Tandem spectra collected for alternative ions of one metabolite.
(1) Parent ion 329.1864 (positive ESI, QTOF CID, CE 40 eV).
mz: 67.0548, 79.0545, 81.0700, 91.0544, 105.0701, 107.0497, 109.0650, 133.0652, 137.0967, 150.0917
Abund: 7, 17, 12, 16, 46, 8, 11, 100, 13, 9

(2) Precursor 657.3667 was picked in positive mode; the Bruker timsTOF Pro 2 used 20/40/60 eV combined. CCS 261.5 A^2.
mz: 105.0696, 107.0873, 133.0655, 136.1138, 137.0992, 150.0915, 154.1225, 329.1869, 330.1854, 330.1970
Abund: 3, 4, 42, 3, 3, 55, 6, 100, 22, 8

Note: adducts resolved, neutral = 328.1791 from 329.1864 as [M+H]+; 328.1797 from 657.3667 as [2M+H]+.
FORMULA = C19H24N2O3
FRAGMENTS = from the [2M+H]+ precursor, 150.0915 C9H12NO+, 136.1138 C9H14N+, 133.0655 C9H9O+, 107.0873 C8H11+, 105.0696 C8H9+
SMILES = O=C(NC1COc2ccccc2C1)NC1C2CCOC2C12CCC2
